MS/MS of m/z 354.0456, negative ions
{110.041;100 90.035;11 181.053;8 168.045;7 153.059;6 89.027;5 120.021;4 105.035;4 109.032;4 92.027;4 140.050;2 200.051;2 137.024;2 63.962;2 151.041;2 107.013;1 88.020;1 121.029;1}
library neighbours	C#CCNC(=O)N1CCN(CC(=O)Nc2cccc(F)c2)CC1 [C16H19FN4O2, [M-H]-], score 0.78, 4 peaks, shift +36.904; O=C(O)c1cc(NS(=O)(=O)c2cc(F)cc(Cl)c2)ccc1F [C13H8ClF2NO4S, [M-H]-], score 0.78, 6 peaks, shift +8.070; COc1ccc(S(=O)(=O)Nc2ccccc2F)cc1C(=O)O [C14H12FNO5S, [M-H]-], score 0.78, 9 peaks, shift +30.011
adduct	[M-H]-
neutral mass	355.0526
candidate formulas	C15H14FNO6S (+0.8 ppm), C9H15F5N3O2PS (-3.9 ppm), C10H15ClF5N3OS (-4.4 ppm), C13H17ClF2NO4P (-6.5 ppm); 121 CHNOPSFCl formulas within 10 ppm
formula	C15H14FNO6S
fragments	120.021 C7H4O2-, 110.041 C6H5FN-, 105.035 C7H5O-, 90.035 C6H4N-, 89.027 C6H3N-
smiles	COc1cc(S(=O)(=O)Nc2ccccc2F)cc(C(=O)O)c1OC
instrument	Bruker timsTOF Pro 2
collision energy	60 eV
ccs	176.0
